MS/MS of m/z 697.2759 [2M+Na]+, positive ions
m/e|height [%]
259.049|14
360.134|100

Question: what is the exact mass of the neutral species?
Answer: 337.1438
Question: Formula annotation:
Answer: C16H20FN3O4
Question: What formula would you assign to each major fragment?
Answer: 259.049 C11H9FN2NaO3+
Question: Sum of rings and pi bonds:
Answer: 8
Question: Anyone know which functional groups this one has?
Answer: amide; benzene ring; aryl fluoride
Question: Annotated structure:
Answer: CCOC1CN(C(=O)C(CC(N)=O)NC(=O)c2ccccc2F)C1
Question: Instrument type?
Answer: Bruker timsTOF Pro 2
Question: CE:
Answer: 40 eV
Question: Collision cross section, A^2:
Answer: 253.2
